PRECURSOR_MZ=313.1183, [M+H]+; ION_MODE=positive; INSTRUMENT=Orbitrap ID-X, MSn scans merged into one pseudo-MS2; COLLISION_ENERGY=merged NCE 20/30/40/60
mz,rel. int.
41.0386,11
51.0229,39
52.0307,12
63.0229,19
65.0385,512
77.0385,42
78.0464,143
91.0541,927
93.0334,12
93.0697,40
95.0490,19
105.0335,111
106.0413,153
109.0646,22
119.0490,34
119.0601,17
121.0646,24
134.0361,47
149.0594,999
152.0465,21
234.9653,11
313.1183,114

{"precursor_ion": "C17H17N2O4+", "diagnostic_ions": "105.0335 = benzoyl; 77.0385 = phenyl", "formula": "C17H16N2O4", "smiles": "COc1c(C)cccc1C(=O)Nc1ccc2c(c1)NC(=O)CO2", "name": "2-methoxy-3-methyl-N-(3-oxo-3,4-dihydro-2H-1,4-benzoxazin-6-yl)benzamide"}
